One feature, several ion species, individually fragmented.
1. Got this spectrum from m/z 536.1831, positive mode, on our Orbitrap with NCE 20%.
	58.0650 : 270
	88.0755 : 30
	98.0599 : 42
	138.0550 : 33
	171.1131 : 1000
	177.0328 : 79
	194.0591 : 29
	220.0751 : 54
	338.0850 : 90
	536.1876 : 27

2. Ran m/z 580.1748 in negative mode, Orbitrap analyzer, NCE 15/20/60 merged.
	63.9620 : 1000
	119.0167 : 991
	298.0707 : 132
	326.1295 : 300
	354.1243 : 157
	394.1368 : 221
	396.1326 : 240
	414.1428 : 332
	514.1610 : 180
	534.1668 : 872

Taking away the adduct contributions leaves 535.1758 from 536.1831 as [M+H]+, 535.1766 from 580.1748 as [M+HCOO]-.
FORMULA: C23H29F4N3O5S
FRAGMENTS: from the [M+HCOO]- precursor, 534.1668 C23H28F4N3O5S-, 119.0167 C4H7O2S-, 63.9620 O2S-
SMILES: C(C1CC1)S(=O)(=O)CC(NC(c1ccc(F)cc1)C(F)(F)F)C(=O)NC(CC)C(=O)C(=O)NC1CC1
